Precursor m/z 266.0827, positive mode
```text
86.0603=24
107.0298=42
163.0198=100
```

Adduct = [M+H]+
Neutral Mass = 265.0750
Candidate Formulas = C5H14ClF2N5O3 (+0.4 ppm), C13H12FNO4 (+1.5 ppm), C7H14F3NO6 (-7.2 ppm), C10H12N5O2P (+9.7 ppm); 23 CHNOPSFCl formulas within 10 ppm
Formula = C13H12FNO4
Precursor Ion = C13H13FNO4+
Fragments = 163.0198 C9H4FO2+; 107.0298 C7H4F+; 86.0603 C4H8NO+
Rdbe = 8
Smiles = CNC(=O)CCOC(=O)c1cc2cc(F)ccc2o1
Name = 2-(methylcarbamoyl)ethyl 5-fluoro-1-benzofuran-2-carboxylate
Instrument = Bruker timsTOF Pro 2
Collision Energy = 40 eV
Ccs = 159.8
